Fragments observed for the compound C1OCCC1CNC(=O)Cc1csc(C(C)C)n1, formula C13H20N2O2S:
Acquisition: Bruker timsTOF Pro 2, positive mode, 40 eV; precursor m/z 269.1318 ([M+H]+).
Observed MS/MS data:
# 0-5%
70.065 [C4H8N+] 85.065 [C5H9O+] 102.091 [C5H12NO+] 167.065 [C8H11N2S+]
# 5-30%
70.995 142.050 168.049 [C8H10NOS+]
# 30-100%
140.054 [C7H10NS+]
